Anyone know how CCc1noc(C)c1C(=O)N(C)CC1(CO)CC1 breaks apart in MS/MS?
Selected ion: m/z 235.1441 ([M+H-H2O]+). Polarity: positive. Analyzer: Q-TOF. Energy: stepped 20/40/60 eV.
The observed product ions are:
strong (>30%): 68.014 [C3H2NO+] 96.045 [C5H6NO+] 138.056 [C7H8NO2+] 235.145 [C13H19N2O2+]
weak (<5%): 98.097 [C6H12N+]
CCS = 152.0
